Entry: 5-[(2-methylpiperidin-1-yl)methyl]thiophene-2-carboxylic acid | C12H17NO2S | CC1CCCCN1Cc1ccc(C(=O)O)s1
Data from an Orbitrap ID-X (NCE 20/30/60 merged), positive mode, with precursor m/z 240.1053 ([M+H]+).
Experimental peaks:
44.979	32
53.038	68	C4H5+
85.010	87	C4H5S+
97.010	226	C5H5S+
98.096	66	C6H12N+
113.005	418	C5H5OS+
141.000	999	C6H5O2S+
240.105	265	C12H18NO2S+
